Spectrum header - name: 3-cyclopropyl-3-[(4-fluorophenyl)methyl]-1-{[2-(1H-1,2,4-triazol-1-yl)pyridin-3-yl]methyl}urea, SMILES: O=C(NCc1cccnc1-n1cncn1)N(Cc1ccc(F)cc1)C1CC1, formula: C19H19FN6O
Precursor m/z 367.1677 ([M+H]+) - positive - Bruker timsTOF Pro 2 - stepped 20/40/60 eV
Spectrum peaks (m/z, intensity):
83.030[5]
105.046[3]
109.046[100] C7H6F+
132.056[4]
159.068[22]
166.104[19] C10H13FN+
202.073[12] C9H8N5O+
284.131[2]
367.168[11] C19H20FN6O+
Collision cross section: 185.8
